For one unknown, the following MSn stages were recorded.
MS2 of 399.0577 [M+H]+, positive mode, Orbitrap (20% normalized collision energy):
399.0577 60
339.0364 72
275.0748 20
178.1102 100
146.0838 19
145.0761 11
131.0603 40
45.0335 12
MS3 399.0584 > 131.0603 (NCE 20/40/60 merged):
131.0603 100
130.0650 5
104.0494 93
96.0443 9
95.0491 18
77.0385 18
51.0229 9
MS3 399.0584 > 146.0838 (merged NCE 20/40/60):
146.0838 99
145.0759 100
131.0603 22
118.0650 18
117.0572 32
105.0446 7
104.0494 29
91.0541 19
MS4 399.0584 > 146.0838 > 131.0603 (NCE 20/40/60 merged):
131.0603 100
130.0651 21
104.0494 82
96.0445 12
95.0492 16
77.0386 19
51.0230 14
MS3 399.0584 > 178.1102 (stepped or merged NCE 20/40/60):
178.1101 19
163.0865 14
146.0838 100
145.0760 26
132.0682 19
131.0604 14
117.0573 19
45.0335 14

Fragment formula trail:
C17H17ClFN2O4S+ -(C9H10ClFO4S)-> C8H7N2+
C17H17ClFN2O4S+ -(C8H7ClFO4S)-> C9H10N2+ -(CH3)-> C8H7N2+
C17H17ClFN2O4S+ -(C7H3ClFO3S)-> C10H14N2O+
FORMULA: C17H16ClFN2O4S
SMILES: COCC(=O)N1CCc2c(NS(=O)(=O)c3cc(F)ccc3Cl)cccc21
